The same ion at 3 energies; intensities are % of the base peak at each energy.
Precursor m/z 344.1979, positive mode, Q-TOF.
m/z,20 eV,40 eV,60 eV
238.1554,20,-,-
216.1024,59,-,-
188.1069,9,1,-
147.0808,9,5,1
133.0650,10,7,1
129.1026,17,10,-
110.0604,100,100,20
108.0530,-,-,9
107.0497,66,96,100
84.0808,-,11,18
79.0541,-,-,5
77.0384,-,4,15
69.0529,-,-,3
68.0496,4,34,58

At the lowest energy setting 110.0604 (C6H8NO+) is the base peak; at the highest, 107.0497 (C7H7O+) is.
adduct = [M+H]+
fragments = 216.1024 C13H14NO2+, 133.0650 C9H9O+, 129.1026 C6H13N2O+, 110.0604 C6H8NO+, 107.0497 C7H7O+, 84.0808 C5H10N+, 77.0384 C6H5+, 68.0496 C4H6N+
formula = C19H25N3O3
smiles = Cc1noc(C)c1COc1ccc(CNC2CCCCNC2=O)cc1
